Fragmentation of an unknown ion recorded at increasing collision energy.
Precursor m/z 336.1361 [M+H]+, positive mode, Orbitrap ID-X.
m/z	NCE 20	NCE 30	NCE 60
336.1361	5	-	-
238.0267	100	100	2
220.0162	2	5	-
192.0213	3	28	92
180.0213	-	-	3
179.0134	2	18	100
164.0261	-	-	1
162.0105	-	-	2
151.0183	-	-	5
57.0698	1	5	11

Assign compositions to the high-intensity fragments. 238.0267 C11H9ClNO3+, 192.0213 C10H7ClNO+, 57.0698 C4H9+. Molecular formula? C18H22ClNO3. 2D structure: CCCCCC(C)OC(=O)COc1ccc(Cl)c2cccnc12. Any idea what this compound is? Cloquintocet-mexyl.
